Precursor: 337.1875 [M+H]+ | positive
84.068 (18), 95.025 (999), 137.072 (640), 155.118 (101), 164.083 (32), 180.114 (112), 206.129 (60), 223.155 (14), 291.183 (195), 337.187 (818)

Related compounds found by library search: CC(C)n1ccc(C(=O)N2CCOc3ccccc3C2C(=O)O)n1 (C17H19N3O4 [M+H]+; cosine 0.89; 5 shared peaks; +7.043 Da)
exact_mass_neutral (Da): 336.1798
Identify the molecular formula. C16H24N4O4
PRECURSOR_FORMULA: C16H25N4O4+
Determine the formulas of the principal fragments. 291.183 C15H23N4O2+; 180.114 C9H14N3O+; 155.118 C8H15N2O+; 137.072 C7H9N2O+; 95.025 C4H3N2O+
Propose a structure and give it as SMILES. C1CN(C(=O)c2ccn(C(C)C)n2)CCN1C1(C(=O)O)CCOC1
Instrument: Bruker timsTOF Pro 2
CE: 20/40/60 eV combined
Collision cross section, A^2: 183.1
